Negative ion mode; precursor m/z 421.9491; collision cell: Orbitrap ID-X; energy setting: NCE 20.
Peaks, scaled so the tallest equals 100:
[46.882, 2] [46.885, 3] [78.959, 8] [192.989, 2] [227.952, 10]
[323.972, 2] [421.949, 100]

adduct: [M-H]-
neutral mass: 422.9579
precursor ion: C10H10BrN5O7P-
fragments: 78.959 O3P-
diagnostic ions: 78.959 = metaphosphate
formula: C10H11BrN5O7P
rdbe: 8
class: Nucleosides, nucleotides, and analogues > Purine nucleotides > Cyclic purine nucleotides
groups: alcohol; aniline nitrogen; phosphate; imidazole; pyrimidine; aryl bromide
smiles: Nc1nc(=O)c2nc(Br)n(C3OC4COP(=O)(O)OC4C3O)c2[nH]1
